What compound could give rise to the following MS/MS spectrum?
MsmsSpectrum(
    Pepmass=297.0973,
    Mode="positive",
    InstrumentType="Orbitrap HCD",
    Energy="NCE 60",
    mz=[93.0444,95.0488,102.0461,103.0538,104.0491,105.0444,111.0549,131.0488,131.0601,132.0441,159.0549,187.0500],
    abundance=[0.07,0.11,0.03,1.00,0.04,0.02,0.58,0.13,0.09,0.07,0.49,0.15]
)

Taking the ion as [M+H]+, the neutral mass is 297.0973 - 1.0073 = 296.0900 Da.
There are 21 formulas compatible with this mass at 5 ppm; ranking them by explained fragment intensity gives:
C10H13ClN8O -0.2 ppm, 100%
C9H13N8O2P +0.4 ppm, 100%
C15H12N4O3 -3.1 ppm, 100%
C7H14ClFN8O2 -4.1 ppm, 98%
C10H12F4N4O2 +1.3 ppm, 66%
Fragment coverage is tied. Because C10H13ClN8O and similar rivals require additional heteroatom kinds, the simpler C15H12N4O3 is chosen (-3.1 ppm; RDBE 12).
What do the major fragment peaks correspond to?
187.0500 C10H7N2O2+, loss of C5H6N2O
159.0549 C9H7N2O+, loss of C6H6N2O2
131.0601 C8H7N2+, loss of C7H6N2O3
111.0549 C5H7N2O+, loss of C10H6N2O2
93.0444 C5H5N2+, loss of C10H8N2O3
Fragment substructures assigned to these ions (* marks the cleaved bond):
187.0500 *C(=O)Cc1n[nH]c(=O)c2ccccc12
159.0549 *Cc1n[nH]c(=O)c2ccccc12
111.0549 *Nc1ccc[nH]c1=O
Annotation: c12ccccc1c(CC(=O)Nc1ccc[nH]c1=O)n[nH]c2=O, C15H12N4O3
